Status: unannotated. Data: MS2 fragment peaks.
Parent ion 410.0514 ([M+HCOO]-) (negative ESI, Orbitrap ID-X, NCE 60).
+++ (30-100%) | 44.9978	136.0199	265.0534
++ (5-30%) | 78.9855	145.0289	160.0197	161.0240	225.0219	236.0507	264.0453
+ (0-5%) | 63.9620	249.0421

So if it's [M+HCOO]-, the molecule itself is 410.0514 - 44.9982 = 365.0532 Da.
Candidate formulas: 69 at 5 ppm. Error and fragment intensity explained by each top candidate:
C17H13F2NO4S -0.4 ppm, 97%
C13H12FN7OS2 +0.9 ppm, 100%
C12H11N7O5S -2.8 ppm, 100%
Fragments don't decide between C17H13F2NO4S and C12H11N7O5S here. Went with C17H13F2NO4S (-0.4 ppm, RDBE 11).
Interpretation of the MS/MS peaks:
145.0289 C9H5O2-, loss of C9H9F2NO4S
136.0199 C7H3FNO-, loss of C11H11FO5S
78.9855 CH3O2S-, loss of C17H11F2NO4
63.9620 O2S-, loss of C18H14F2NO4
Identified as HIF-2alpha-IN-2 (C17H13F2NO4S); SMILES: CS(=O)(=O)c1ccc(Oc2cc(F)cc(C#N)c2)c2c1C(O)C(F)C2
